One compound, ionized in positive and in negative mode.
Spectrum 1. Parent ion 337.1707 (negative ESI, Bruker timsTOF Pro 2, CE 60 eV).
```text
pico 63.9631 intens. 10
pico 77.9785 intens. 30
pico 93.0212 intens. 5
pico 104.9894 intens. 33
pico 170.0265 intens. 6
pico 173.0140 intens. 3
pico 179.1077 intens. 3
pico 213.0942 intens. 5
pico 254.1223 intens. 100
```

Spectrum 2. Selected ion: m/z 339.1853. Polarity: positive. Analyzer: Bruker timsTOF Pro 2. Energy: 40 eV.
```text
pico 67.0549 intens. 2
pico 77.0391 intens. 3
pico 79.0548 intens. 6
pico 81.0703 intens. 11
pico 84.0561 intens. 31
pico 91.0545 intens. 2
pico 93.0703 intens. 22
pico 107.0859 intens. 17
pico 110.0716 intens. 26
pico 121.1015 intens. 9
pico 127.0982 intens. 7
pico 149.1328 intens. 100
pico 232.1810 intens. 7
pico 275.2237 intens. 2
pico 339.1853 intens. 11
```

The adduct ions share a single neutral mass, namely 338.1780 from 337.1707 as [M-H]-; 338.1780 from 339.1853 as [M+H]+.
Elemental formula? C16H26N4O2S
For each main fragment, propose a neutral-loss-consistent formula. from the [M-H]- precursor, 254.1223 C13H20NO2S-; 213.0942 C11H17O2S-; 77.9785 CH2O2S-; 63.9631 O2S-
Best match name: 1-(adamantan-1-yl)-N-[1-(4-methyl-4H-1,2,4-triazol-3-yl)ethyl]methanesulfonamide
Give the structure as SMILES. CC(NS(=O)(=O)CC12CC3CC(CC(C3)C1)C2)c1nncn1C
